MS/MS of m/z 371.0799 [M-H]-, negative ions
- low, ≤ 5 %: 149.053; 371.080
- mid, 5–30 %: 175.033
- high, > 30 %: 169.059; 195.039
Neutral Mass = 372.0868
Candidate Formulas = C13H9F5N8 (+0.4 ppm), C15H15F3N4O2S (+1.1 ppm), C12H23Cl2N4O3P (-3.5 ppm), C21H13FN4S (+7.2 ppm); 154 CHNOPSFCl formulas within 10 ppm
Formula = C15H15F3N4O2S
Fragments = 195.039 C6H6F3N2O2-; 175.033 C6H5F2N2O2-; 169.059 C5H8F3N2O-
Groups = amide; urea; benzene ring; trifluoromethyl
Smiles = CC(NC(=O)Nc1csnc1-c1ccccc1)C(=O)NCC(F)(F)F
Instrument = Bruker timsTOF Pro 2
Collision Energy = 20 eV
Ccs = 179.2
